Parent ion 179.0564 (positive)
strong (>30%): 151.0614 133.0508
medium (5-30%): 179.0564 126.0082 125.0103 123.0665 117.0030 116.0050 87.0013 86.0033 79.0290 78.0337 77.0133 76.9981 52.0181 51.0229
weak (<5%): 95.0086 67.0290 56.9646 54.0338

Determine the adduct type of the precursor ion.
[M+H]+
Determine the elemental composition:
C7H6N4O2
Record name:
1-METHYL-1H-PYRAZOLO[3,4-D]PYRIMIDINE-4-CARBOXYLIC ACID
Translate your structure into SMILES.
c12cnn(C)c1ncnc2C(=O)O
MS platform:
Orbitrap ID-X, MSn scans merged into one pseudo-MS2
Which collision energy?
merged NCE 20/30/40/60
